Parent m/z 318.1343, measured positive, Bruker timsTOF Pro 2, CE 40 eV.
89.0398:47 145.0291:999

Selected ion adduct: [M+H]+. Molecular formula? C17H19NO5. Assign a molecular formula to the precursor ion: C17H20NO5+. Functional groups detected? carboxylic acid; amide; benzene ring; furan. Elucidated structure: O=C(O)CCN(C(=O)c1coc2ccccc12)C1CCOCC1.
